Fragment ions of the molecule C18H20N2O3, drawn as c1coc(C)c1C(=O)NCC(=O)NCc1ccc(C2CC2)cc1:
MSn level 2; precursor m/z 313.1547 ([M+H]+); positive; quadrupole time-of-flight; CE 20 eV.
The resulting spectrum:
strong (>30%): 131.086
medium (5-30%): 109.029 166.051 138.055
weak (<5%): 91.054
